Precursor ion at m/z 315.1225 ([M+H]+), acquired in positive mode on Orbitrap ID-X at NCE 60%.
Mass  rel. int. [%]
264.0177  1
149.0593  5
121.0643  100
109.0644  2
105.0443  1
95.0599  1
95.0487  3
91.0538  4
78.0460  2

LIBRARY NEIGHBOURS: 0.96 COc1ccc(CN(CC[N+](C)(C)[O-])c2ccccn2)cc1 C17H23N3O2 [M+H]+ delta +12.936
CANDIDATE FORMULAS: C18H18O5 (-0.6 ppm), C9H20FN4O5P (-1.0 ppm), C10H20ClFN4O4 (-1.6 ppm), C11H24ClN2O4P (-3.2 ppm), C15H19FO6 (-4.3 ppm); 28 CHNOPSFCl formulas within 5 ppm
FORMULA: C18H18O5
PRECURSOR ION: C18H19O5+
GROUPS: ester, ketone, methoxy, benzene ring
NAME: 2-(4-methoxyphenyl)-2-oxoethyl (4-methoxyphenyl)acetate
SMILES: COc1ccc(CC(=O)OCC(=O)c2ccc(OC)cc2)cc1
